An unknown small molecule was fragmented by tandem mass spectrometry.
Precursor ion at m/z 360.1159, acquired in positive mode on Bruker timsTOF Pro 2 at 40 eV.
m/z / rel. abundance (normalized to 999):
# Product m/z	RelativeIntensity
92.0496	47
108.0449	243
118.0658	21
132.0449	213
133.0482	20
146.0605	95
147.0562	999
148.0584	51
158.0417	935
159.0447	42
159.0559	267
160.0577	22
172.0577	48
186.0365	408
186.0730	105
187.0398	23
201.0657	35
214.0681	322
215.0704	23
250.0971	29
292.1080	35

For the [M+H]+ case the neutral comes to 360.1159 - 1.0073 = 359.1086 Da.
Elemental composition C18H15F2N3O3 (+1.3 ppm, RDBE 12), picked from 93 formulas within 10 ppm.
Taking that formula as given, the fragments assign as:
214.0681 C10H10F2NO2+, loss of C8H6N2O
186.0730 C9H10F2NO+, loss of C9H6N2O2
186.0365 C8H6F2NO2+, loss of C10H10N2O
172.0577 C8H8F2NO+, loss of C10H8N2O2
158.0417 C7H6F2NO+, loss of C11H10N2O2
146.0605 C9H8NO+, loss of C9H8F2N2O2
132.0449 C8H6NO+, loss of C10H10F2N2O2
108.0449 C6H6NO+, loss of C12H10F2N2O2
92.0496 C6H6N+, loss of C12H10F2N2O3
Bond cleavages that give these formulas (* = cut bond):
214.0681 *CCC(=O)Nc1ccc(OC(F)F)cc1
186.0365 *C(=O)Nc1ccc(OC(F)F)cc1
158.0417 *Nc1ccc(OC(F)F)cc1
146.0605 *CCC(=O)Nc1ccc(*)cc1
Compound: c1ccc2c(=O)cnn(CCC(=O)Nc3ccc(OC(F)F)cc3)c2c1; Formula: C18H15F2N3O3
